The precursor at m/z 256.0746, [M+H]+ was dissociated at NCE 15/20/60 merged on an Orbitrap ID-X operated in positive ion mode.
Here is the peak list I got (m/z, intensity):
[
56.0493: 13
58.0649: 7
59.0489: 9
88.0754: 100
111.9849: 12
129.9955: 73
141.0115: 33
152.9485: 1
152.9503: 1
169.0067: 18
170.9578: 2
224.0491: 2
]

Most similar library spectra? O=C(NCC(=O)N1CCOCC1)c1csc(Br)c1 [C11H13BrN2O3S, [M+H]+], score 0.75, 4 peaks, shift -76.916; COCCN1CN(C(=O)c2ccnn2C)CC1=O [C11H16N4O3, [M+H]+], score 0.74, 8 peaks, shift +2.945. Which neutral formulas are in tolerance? C10H13N3O3S (-1.7 ppm), C7H11F2N3O5 (+2.5 ppm), C10H10F5NO (-3.7 ppm); 11 CHNOPSFCl formulas within 5 ppm. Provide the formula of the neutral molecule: C10H13N3O3S. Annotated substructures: amide, lactam, methoxy, thiazole. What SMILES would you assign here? COCCN1CN(C(=O)c2cscn2)CC1=O.
